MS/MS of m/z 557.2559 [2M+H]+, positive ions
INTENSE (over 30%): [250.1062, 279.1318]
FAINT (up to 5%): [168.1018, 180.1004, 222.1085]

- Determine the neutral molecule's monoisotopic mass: 278.1242
- Chemical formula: C12H17F3N2O2
- Identify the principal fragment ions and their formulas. 279.1318 C12H18F3N2O2+
- Substructures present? amide, lactam, piperidine, trifluoromethyl
- Give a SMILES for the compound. O=C1CC(C(=O)N2CCCC(CC(F)(F)F)C2)CN1
- Instrument: Bruker timsTOF Pro 2
- Collision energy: 40 eV
- CCS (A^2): 217.0
